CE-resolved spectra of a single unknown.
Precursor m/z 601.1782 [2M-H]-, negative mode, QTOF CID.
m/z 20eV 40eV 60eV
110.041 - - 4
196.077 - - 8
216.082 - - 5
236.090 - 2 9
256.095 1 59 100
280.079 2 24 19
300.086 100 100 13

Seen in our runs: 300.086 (C14H13F3NO3-) tops the low-energy scan, 256.095 (C13H13F3NO-) tops the high-energy scan.
- Formula: C14H14F3NO3
- SMILES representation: O=C(O)c1ccc(F)c(NC(=O)C2CCC(F)(F)CC2)c1
- What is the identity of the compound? 3-(4,4-difluorocyclohexaneamido)-4-fluorobenzoic acid
